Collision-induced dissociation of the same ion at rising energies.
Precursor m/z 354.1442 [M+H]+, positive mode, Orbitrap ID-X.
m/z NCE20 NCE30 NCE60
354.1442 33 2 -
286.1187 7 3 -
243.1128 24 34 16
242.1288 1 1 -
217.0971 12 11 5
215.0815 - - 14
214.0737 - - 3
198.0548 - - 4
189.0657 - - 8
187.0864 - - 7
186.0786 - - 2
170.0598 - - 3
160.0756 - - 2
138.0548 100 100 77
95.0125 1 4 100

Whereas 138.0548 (C7H8NO2+) is the most intense fragment under gentle conditions, 95.0125 (C5H3O2+) prevails under harsh ones.
MolecularFormula:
C19H19N3O4
SMILES:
CCOc1ccc(-c2ccc(=O)n(CCNC(=O)c3ccco3)n2)cc1
